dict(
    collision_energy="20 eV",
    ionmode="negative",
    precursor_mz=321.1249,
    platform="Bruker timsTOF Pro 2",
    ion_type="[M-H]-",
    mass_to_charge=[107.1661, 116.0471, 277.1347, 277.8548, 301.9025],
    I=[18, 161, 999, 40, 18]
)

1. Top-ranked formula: C19H18N2O3
2. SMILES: CC(C)(C(=O)O)c1ccc(NC(=O)c2ccc3[nH]ccc3c2)cc1
